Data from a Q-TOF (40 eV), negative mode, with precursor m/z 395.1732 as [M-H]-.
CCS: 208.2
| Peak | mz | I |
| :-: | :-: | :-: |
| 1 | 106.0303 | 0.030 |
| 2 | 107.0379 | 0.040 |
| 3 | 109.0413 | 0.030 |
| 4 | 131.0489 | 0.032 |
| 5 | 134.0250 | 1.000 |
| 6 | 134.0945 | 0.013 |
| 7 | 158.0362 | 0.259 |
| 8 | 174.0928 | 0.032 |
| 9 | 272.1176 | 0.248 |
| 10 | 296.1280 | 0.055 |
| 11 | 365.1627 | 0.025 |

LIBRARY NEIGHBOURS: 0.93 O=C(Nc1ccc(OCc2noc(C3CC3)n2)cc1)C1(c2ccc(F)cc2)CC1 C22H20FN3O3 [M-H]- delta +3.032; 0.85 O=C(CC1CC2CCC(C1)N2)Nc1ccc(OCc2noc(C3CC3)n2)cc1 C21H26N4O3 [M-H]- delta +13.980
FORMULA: C21H24N4O4
SMILES: O=C(Nc1ccc(OCc2noc(C3CC3)n2)cc1)C1CC(=O)N(CC2CC2)C1
NAME: N-{4-[(5-cyclopropyl-1,2,4-oxadiazol-3-yl)methoxy]phenyl}-1-(cyclopropylmethyl)-5-oxopyrrolidine-3-carboxamide
